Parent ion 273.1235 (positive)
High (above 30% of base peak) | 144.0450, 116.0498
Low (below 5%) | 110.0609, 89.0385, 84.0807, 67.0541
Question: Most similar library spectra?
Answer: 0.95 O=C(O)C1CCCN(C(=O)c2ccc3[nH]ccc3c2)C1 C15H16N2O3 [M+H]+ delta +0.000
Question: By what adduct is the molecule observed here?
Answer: [M+H]+
Question: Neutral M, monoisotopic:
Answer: 272.1161
Question: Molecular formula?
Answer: C15H16N2O3
Question: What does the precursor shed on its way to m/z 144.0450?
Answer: C6H11NO2
Question: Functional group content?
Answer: carboxylic acid; amide; benzene ring; indole; piperidine
Question: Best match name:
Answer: 1-(1H-indole-7-carbonyl)piperidine-4-carboxylic acid
Question: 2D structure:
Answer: O=C(O)C1CCN(C(=O)c2cccc3cc[nH]c23)CC1
Question: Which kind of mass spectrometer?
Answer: Bruker timsTOF Pro 2
Question: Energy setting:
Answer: 40 eV
Question: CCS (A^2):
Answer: 159.7
